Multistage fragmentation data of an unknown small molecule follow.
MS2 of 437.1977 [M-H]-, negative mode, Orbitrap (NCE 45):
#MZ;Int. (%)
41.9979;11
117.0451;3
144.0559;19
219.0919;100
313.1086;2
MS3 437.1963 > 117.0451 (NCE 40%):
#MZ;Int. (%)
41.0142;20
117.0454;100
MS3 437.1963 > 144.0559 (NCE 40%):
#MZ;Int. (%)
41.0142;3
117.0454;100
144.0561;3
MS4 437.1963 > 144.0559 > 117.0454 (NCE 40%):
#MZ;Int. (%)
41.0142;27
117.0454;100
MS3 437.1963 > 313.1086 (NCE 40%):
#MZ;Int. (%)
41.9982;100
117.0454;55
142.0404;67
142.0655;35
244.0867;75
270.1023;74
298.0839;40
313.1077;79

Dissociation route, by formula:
C27H25N4O2- -(C20H20N2O2)-> C7H5N2-
C27H25N4O2- -(C19H19NO2)-> C8H6N3- -(CHN)-> C7H5N2-
C27H25N4O2- -(C8H12O)-> C19H13N4O-
Suggest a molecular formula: C27H26N4O2. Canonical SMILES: COCCn1cc(C(=O)NC(Cc2ccccc2)c2nc3ccccc3[nH]2)c2ccccc21.
